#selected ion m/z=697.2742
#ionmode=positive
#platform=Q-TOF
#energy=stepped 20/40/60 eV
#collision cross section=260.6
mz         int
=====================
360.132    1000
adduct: [2M+Na]+
formula: C19H19N3O3
fragments: 360.132 C19H19N3NaO3+
